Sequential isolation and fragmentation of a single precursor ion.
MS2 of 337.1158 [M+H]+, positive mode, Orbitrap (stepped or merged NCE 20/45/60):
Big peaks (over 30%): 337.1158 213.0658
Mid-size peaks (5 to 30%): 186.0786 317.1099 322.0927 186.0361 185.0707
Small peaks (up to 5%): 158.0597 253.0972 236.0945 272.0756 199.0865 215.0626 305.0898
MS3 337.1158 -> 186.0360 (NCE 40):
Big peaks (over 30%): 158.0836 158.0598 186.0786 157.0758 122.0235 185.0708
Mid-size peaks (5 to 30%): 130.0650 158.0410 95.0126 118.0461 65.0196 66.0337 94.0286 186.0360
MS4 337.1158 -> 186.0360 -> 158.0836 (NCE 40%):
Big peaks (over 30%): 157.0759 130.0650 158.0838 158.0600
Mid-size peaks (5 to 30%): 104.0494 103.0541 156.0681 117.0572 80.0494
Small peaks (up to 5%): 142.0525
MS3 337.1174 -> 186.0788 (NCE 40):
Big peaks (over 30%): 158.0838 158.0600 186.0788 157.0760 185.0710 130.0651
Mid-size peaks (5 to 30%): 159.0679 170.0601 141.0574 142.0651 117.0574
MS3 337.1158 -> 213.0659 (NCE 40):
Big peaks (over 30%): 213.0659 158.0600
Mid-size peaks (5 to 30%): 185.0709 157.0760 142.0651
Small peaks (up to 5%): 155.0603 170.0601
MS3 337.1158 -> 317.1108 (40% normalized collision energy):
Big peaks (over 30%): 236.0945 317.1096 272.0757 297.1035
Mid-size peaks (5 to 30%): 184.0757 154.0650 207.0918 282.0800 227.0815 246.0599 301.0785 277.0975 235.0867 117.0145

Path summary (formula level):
C17H16F3N2O2+ -(C6H6F3O)-> C11H10N2O+
C17H16F3N2O2+ -(C5H7F3)-> C12H9N2O2+
C17H16F3N2O2+ -(FH)-> C17H15F2N2O2+
Which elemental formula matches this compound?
C17H15F3N2O2
2D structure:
COc1ccc(-c2cccnc2)cc1NC(=O)C1(C(F)(F)F)CC1
